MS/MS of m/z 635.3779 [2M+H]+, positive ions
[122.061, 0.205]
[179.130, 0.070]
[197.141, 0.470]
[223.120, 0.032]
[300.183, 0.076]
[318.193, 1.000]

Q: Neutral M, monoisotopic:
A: 317.1852
Q: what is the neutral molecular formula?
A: C16H23N5O2
Q: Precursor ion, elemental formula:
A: C32H47N10O4+
Q: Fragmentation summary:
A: 318.193 C16H24N5O2+, 300.183 C16H22N5O+, 223.120 C10H15N4O2+, 197.141 C9H17N4O+, 179.130 C9H15N4+, 122.061 C7H8NO+
Q: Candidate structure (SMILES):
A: CCc1[nH]ccc1C(=O)NCC1CC(c2nncn2C)CC1O
Q: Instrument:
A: Bruker timsTOF Pro 2
Q: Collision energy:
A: 40 eV
Q: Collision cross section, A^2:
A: 247.0
